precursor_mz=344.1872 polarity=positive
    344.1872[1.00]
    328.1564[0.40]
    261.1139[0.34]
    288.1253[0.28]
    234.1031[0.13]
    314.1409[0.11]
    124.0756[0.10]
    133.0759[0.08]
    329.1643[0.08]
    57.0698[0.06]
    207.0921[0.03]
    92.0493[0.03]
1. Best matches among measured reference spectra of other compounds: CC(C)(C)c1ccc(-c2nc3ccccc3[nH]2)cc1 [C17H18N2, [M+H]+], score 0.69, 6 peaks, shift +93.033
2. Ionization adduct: [M+H]+
3. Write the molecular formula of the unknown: C21H21N5
4. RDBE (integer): 14
5. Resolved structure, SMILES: Cc1cccc(-c2[nH]c(C(C)(C)C)nc2-c2ccc3nccnc3c2)n1
6. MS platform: Orbitrap ID-X
7. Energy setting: stepped or merged NCE 20/60
